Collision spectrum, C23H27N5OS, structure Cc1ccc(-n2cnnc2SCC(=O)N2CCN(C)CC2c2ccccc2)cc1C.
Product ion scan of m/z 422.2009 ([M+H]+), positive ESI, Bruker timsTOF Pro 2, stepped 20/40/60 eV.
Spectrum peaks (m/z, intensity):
m/z = 246.0702 | int = 1.00 | annotation = C12H12N3OS+
m/z = 422.2022 | int = 0.47 | annotation = C23H28N5OS+
m/z = 218.0751 | int = 0.27 | annotation = C11H12N3S+
m/z = 174.1031 | int = 0.18 | annotation = C10H12N3+
m/z = 164.0533 | int = 0.16 | annotation = C9H10NS+
m/z = 248.0672 | int = 0.07
m/z = 177.1391 | int = 0.06 | annotation = C11H17N2+
m/z = 160.1023 | int = 0.06
m/z = 289.1119 | int = 0.05 | annotation = C14H17N4OS+
m/z = 116.0169 | int = 0.05 | annotation = C4H6NOS+
m/z = 134.0970 | int = 0.05 | annotation = C9H12N+
m/z = 159.0923 | int = 0.05 | annotation = C10H11N2+
CCS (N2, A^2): 202.0
